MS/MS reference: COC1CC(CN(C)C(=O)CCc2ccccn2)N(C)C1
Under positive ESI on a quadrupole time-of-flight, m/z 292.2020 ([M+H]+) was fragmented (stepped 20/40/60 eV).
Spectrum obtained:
HIGH: 106.066 [C7H8N+] 134.061 [C8H8NO+] | MID: 78.035 [C5H4N+] 128.108 [C7H14NO+] 292.203 [C16H26N3O2+] | LOW: 96.081 [C6H10N+]
Ion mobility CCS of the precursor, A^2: 165.2
